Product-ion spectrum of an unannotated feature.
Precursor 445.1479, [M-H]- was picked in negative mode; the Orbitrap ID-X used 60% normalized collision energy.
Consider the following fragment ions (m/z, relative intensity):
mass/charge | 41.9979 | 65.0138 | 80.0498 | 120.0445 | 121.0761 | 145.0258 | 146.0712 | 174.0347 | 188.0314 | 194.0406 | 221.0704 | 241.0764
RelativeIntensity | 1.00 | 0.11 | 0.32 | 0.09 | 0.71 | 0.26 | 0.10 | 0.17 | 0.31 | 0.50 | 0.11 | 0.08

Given [M-H]-, one obtains M = 445.1479 + 1.0073 = 446.1552 Da.
formula_candidates=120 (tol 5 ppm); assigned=C22H21F3N4O3; error=-3.1 ppm; rdbe=13
Product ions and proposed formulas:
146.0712 C8H8N3-, loss of C14H12F3NO3
145.0258 C7H4F3-, loss of C15H16N4O3
121.0761 C7H9N2-, loss of C15H11F3N2O3
120.0445 C7H6NO-, loss of C15H14F3N3O2
80.0498 C5H6N-, loss of C17H14F3N3O3
65.0138 C3HN2-, loss of C19H19F3N2O3
41.9979 CNO-, loss of C21H20F3N3O2; cyanate
Suggested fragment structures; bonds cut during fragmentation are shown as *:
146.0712 *c1cc(C2CCN(*)CC2)[nH]n1
145.0258 *c1cccc(C(F)(F)F)c1
80.0498 *C1CCN(*)CC1
65.0138 *c1cc(*)[nH]n1
This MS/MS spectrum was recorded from C(F)(F)(F)c1cccc(C(=O)N2CCC(c3cc(C(=O)NCc4ccco4)n[nH]3)CC2)c1, which has the formula C22H21F3N4O3.
